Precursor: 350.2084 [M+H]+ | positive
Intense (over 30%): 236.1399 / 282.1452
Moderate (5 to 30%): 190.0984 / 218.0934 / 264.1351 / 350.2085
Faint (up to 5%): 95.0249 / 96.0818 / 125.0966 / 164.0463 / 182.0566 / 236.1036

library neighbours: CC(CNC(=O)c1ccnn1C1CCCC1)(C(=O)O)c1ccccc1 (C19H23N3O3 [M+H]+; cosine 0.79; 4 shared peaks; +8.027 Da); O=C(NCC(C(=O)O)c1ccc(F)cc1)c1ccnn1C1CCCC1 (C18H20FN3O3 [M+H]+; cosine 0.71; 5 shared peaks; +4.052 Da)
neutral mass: 349.2002
candidate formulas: C21H26F3N (-1.7 ppm), C18H27N3O4 (+2.8 ppm), C16H32FN3S2 (-3.0 ppm), C12H28N7O3P (+5.7 ppm), C15H28F5NO2 (-8.3 ppm); 29 CHNOPSFCl formulas within 10 ppm
formula: C18H27N3O4
precursor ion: C18H28N3O4+
fragments: 282.1452 C13H20N3O4+; 264.1351 C13H18N3O3+; 236.1399 C12H18N3O2+; 218.0934 C11H12N3O2+; 190.0984 C10H12N3O+
smiles: CCOC1CC(NC(=O)c2ccnn2C2CCCC2)(C(=O)O)C1(C)C
name: 1-(1-cyclopentyl-1H-pyrazole-5-amido)-3-ethoxy-2,2-dimethylcyclobutane-1-carboxylic acid
instrument: Bruker timsTOF Pro 2
collision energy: 20 eV
ccs: 189.1
